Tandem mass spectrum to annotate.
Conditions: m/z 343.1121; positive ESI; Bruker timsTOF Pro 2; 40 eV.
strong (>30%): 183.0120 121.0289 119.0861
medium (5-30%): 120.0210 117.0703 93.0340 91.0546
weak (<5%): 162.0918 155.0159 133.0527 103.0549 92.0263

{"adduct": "[M+H]+", "formula": "C18H18N2O3S", "groups": "benzene ring", "smiles": "CCc1ccccc1Cc1noc(-c2ccc(S(C)(=O)=O)cc2)n1"}
